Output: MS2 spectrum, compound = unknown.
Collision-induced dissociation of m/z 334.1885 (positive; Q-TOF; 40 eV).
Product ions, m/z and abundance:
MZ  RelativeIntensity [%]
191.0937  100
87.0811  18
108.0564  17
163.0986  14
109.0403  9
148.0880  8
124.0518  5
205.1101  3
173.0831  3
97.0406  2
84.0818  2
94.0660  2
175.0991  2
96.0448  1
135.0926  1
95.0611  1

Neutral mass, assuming [M+H]+: 334.1885 - 1.0073 = 333.1812 Da.
Considering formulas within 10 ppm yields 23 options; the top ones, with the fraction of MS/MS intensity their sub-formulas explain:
C13H24FN5O4 0.0 ppm, 100%
C14H28N3O4P -1.6 ppm, 100%
C16H23N5O3 +3.4 ppm, 100%
Tied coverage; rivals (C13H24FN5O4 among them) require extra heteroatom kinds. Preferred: C16H23N5O3, +3.4 ppm, RDBE 8.
Going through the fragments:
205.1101 C10H13N4O+, loss of C6H11NO2
191.0937 C9H11N4O+, loss of C7H13NO2
163.0986 C8H11N4+, loss of C8H13NO3
109.0403 C5H5N2O+, loss of C11H19N3O2
108.0564 C5H6N3+, loss of C11H18N2O3
87.0811 C5H11O+, loss of C11H13N5O2
Cleaved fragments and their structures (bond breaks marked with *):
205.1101 *CC(C)(C*)c1nnc(-c2cn(C)cn2)o1
87.0811 *C(OC)C(C)C
Record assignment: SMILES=COC(C(=O)N1CC(C)(c2nnc(-c3cn(C)cn3)o2)C1)C(C)C; formula=C16H23N5O3
